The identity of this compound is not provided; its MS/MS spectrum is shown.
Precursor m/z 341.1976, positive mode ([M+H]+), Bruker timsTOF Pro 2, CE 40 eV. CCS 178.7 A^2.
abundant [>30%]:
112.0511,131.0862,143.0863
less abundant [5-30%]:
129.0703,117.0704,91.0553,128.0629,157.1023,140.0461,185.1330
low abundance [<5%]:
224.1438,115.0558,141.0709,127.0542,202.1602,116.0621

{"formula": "C19H24N4O2", "smiles": "Cn1cnn(CC(=O)N2CCCC2C2CCCc3ccccc32)c1=O"}
